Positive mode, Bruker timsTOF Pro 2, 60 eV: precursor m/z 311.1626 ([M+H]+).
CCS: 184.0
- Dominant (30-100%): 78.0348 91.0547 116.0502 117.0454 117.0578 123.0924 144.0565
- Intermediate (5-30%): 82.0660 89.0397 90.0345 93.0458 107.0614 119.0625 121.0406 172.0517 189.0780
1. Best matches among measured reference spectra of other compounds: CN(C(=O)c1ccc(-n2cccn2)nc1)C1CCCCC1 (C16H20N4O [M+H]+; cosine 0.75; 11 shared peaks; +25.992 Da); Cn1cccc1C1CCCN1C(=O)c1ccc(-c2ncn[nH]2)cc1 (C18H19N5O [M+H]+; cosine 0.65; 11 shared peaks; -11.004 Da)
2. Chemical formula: C16H18N6O
3. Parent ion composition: C16H19N6O+
4. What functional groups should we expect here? amide; pyridine; pyrazole
5. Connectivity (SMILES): Cc1n[nH]c(C)c1C(C)NC(=O)c1ccc(-n2cccn2)nc1
6. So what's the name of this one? N-[1-(3,5-dimethyl-1H-pyrazol-4-yl)ethyl]-6-(1H-pyrazol-1-yl)pyridine-3-carboxamide
